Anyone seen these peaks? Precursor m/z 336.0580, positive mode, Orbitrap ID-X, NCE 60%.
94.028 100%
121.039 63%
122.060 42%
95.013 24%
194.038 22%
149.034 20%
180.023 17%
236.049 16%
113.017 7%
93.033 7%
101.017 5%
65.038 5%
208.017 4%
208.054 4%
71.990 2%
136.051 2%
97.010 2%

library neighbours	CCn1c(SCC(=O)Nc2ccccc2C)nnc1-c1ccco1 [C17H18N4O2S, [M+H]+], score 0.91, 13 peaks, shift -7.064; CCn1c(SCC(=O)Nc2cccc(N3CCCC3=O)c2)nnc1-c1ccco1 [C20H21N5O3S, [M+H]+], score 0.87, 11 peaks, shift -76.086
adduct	[M+H]+
formula	C13H13N5O2S2
smiles	C(C)n1c(SCC(=O)Nc2nccs2)nnc1-c1ccco1
